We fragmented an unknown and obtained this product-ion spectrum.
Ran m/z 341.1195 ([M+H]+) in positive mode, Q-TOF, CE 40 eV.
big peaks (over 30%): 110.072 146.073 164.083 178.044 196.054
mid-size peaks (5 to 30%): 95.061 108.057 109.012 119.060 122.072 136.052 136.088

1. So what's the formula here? C16H16N6OS
2. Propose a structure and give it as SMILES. Cn1cc(N2CCC(Sc3ncn(-c4ccccc4)n3)C2=O)cn1
3. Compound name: 1-(1-methyl-1H-pyrazol-4-yl)-3-[(1-phenyl-1H-1,2,4-triazol-3-yl)sulfanyl]pyrrolidin-2-one
